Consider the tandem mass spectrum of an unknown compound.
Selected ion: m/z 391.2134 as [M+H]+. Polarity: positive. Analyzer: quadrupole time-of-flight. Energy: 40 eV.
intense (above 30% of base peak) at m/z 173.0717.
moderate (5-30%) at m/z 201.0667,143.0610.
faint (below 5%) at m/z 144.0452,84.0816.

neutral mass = 390.2056
precursor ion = C23H27N4O2+
fragments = 201.0667 C11H9N2O2+; 173.0717 C10H9N2O+; 143.0610 C9H7N2+
diagnostic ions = 84.0816 = tetrahydropyridinium (piperidine type)
formula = C23H26N4O2
rdbe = 13
groups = amide; aniline nitrogen; benzene ring; piperidine; pyrimidine
smiles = Cc1ccccc1NC1CCN(C(=O)Cn2cnc3c(C)cccc3c2=O)CC1
name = 8-methyl-3-(2-{4-[(2-methylphenyl)amino]piperidin-1-yl}-2-oxoethyl)-3,4-dihydroquinazolin-4-one
